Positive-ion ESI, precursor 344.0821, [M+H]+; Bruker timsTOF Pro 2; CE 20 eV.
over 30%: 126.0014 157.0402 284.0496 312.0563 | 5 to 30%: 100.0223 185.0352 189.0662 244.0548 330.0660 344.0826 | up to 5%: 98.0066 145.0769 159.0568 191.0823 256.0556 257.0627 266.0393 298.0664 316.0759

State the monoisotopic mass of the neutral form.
343.0739
Calculated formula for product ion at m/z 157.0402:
C9H5N2O+
Losses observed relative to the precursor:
CH4O (methanol) to 312.0563
Formula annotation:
C15H13N5O3S
In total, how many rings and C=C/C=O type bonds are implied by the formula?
12
Present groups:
ester; amide; methoxy; benzene ring; thiazole
2D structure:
COC(=O)c1cn(-c2cccc(NC(=O)c3scnc3C)c2)nn1
